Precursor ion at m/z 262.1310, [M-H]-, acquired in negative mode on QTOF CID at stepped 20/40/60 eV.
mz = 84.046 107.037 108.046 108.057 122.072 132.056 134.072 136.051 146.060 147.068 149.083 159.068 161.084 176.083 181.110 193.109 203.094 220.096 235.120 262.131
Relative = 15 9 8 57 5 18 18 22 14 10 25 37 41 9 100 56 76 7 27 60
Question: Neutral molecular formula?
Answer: C12H17N5O2
Question: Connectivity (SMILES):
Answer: COC1CC(c2nc(C)n[nH]2)N(Cc2ccno2)C1
Question: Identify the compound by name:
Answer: 5-[(2S,4R)-4-methoxy-1-[(1,2-oxazol-5-yl)methyl]pyrrolidin-2-yl]-3-methyl-1H-1,2,4-triazole
